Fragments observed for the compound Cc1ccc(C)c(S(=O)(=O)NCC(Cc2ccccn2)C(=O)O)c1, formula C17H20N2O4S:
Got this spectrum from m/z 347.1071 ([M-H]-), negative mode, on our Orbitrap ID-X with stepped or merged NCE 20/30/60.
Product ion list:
Ion m/z: 184.0432,347.1066,79.9810,78.9732,120.0818,150.0554
Rel. Int.: 100,20,11,9,9,3
label: C8H10NO2S-,C17H19N2O4S-,H2NO2S-,HNO2S-,C8H10N-,C8H8NO2-
